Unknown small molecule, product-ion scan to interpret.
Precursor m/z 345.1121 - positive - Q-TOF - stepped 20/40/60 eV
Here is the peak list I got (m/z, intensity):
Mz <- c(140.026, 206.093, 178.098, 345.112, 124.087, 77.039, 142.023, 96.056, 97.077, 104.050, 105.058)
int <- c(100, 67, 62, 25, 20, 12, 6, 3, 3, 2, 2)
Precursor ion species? [M+H]+. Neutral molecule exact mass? 344.1040. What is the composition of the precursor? C17H18ClN4O2+. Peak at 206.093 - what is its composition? C10H12N3O2+. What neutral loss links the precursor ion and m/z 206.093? C7H6ClN. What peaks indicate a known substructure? 77.039 = phenyl. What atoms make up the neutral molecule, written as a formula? C17H17ClN4O2. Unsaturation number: 11. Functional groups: amide; lactam; benzene ring; pyrazole; aryl chloride. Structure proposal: O=C1CC(C(=O)N2CCCc3n[nH]cc32)CN1c1ccccc1Cl.
